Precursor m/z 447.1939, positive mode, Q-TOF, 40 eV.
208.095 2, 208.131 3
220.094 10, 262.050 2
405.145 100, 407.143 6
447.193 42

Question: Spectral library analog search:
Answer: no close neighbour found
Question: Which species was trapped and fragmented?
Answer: [M+Na]+
Question: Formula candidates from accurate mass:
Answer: C21H32N2O5S (+3.5 ppm), C23H33ClO5 (+7.1 ppm), C14H29FN8O4S (+7.1 ppm), C25H24N6O (+8.3 ppm); 123 CHNOPSFCl formulas within 10 ppm
Question: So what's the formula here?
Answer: C21H32N2O5S
Question: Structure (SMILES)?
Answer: C1CCN(C(=O)CCNS(=O)(=O)c2cc(C)ccc2C)CC1CC(=O)OC(C)C
